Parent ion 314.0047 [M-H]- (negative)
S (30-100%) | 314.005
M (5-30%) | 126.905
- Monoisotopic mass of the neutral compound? 315.0120
- Top-ranked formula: C12H14INO
- Molecular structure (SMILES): O=C(Nc1ccc(I)cc1)C1CCCC1
- MS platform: Orbitrap ID-X
- Energy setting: 20% (normalized)
